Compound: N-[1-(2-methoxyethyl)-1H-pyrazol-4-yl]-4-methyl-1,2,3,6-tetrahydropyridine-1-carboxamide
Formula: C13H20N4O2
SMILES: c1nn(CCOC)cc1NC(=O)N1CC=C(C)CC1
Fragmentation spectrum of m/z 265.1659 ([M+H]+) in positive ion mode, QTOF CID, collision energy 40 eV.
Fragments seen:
mz,intensity
81.046,148
82.066,41
93.046,68
108.032,26
108.056,87
109.041,271
110.035,38
118.041,27
136.051,999
168.077,428
CCS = 168.0
